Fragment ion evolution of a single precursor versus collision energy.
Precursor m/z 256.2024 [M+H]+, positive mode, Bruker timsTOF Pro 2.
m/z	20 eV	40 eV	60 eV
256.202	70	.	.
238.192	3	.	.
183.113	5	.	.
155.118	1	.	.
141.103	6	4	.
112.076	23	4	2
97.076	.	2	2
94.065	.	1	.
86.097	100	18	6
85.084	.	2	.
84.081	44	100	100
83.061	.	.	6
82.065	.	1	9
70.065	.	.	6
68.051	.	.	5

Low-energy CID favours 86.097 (C5H12N+), whereas high-energy CID favours 84.081 (C5H10N+).
{"fragments": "112.076 C6H10NO+, 86.097 C5H12N+, 84.081 C5H10N+", "formula": "C13H25N3O2", "smiles": "CC(O)CN1CCN(C(=O)CN(C)C2CC2)CC1", "name": "2-[cyclopropyl(methyl)amino]-1-[4-(2-hydroxypropyl)piperazin-1-yl]ethan-1-one"}
